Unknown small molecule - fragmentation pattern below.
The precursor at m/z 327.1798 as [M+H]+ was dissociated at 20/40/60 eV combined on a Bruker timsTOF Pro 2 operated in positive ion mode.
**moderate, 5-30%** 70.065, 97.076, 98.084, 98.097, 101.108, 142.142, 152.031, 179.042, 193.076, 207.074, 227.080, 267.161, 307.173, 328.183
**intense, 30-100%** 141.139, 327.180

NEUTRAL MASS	326.1718
FORMULA	C16H21F3N4
RDBE	7
SMILES	CC(CN1CCN(C)CC1)Nc1cc(C#N)ccc1C(F)(F)F
